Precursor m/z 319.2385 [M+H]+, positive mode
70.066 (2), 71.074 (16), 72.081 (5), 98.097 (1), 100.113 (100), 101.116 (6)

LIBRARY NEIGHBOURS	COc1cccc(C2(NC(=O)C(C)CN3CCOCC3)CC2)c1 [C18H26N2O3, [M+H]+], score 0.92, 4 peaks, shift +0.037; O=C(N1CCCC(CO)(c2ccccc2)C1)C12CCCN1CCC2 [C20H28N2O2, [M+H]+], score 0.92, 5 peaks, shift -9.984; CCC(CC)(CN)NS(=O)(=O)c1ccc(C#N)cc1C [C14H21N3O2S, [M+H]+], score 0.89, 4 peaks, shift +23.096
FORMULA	C19H30N2O2
SMILES	CCCC(C(=O)N1CCC(c2ccccc2CO)CC1)N(C)C
INSTRUMENT	Bruker timsTOF Pro 2
COLLISION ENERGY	60 eV
CCS	185.3
